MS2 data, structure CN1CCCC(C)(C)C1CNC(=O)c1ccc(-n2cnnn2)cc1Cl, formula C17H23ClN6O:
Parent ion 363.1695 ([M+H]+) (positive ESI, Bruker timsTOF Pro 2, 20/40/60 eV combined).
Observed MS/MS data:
109.1018,2 [C8H13+]
111.1048,3 [C7H13N+]
123.9953,24 [C6H3ClN+]
126.1285,22 [C8H16N+]
128.1439,3 [C8H18N+]
140.1440,29 [C9H18N+]
151.0066,8
179.0017,87
335.1640,100
